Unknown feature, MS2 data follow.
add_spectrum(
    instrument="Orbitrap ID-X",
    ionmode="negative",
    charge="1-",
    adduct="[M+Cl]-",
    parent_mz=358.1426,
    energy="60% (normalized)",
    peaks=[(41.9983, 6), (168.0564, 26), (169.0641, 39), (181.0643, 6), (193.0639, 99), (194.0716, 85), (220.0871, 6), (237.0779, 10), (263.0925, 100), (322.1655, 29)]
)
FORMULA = C18H21N5O
RDBE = 11
SMILES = CC(CN(C)C)NC(=O)c1cccc2[nH]c(-c3ccncc3)nc12
